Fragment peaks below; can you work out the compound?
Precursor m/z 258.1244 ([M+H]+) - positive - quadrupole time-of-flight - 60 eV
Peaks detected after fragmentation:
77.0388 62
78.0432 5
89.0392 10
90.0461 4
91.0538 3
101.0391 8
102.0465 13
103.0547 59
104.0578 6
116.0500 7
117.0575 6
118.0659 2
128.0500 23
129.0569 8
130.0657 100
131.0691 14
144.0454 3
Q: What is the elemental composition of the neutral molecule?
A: C14H15N3O2
Q: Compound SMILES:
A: NC(=O)c1cn(CC(=O)NC2CC2)c2ccccc12
